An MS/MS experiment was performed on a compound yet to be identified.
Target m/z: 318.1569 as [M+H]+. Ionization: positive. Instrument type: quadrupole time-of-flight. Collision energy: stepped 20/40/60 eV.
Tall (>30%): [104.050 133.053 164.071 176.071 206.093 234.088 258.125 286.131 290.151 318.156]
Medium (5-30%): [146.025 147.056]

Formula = C15H19N5O3
Smiles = COC(=O)c1ccc(NC(=O)Cn2nnnc2C(C)(C)C)cc1
